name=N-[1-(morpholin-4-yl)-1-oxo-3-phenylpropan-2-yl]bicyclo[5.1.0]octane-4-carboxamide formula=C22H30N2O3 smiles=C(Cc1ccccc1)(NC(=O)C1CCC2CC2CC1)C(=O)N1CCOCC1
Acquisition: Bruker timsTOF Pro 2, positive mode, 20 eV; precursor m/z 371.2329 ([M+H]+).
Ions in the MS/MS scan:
284.165 : 999
256.170 : 508
137.096 : 32
120.081 : 974
109.101 : 37
88.076 : 763
